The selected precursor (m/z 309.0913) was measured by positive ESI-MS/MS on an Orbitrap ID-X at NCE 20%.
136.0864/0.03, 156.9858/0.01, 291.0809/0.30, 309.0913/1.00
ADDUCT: [M+H]+
FORMULA: C14H14ClFN4O
SMILES: c1(Cl)cccc(F)c1C(=O)NCc1nccc(N(C)C)n1
